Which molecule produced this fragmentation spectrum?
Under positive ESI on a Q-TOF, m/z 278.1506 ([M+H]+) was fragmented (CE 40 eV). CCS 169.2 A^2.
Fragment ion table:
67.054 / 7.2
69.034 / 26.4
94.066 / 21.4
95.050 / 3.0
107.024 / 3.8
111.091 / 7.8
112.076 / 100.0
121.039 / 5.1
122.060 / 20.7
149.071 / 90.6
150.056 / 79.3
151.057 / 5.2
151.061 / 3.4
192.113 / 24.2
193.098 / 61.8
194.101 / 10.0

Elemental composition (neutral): C14H19N3O3. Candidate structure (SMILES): CC1(C)C(=O)NCCN1C(=O)c1coc(CC2CC2)n1. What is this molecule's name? 4-[2-(cyclopropylmethyl)-1,3-oxazole-4-carbonyl]-3,3-dimethylpiperazin-2-one.
